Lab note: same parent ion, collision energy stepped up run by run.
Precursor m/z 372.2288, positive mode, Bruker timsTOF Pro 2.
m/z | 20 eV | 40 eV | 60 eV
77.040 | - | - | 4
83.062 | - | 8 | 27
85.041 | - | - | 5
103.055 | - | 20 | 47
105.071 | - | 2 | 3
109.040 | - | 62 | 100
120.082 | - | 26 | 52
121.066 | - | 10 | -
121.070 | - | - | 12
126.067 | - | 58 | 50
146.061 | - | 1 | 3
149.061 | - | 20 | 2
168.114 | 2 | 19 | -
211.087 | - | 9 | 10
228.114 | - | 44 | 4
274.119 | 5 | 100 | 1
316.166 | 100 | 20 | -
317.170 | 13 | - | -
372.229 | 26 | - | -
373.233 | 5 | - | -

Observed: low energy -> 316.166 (C17H22N3O3+) base peak; high energy -> 109.040 (C5H5N2O+) base peak.
ADDUCT: [M+H]+
FRAGMENTS: 316.166 C17H22N3O3+; 274.119 C14H16N3O3+; 228.114 C13H14N3O+; 211.087 C13H11N2O+; 168.114 C8H14N3O+; 149.061 C9H9O2+; 126.067 C5H8N3O+; 121.066 C8H9O+
FORMULA: C21H29N3O3
SMILES: Cc1nn(C(C)C)cc1C(=O)NC(C)(C(=O)OC(C)(C)C)c1ccccc1
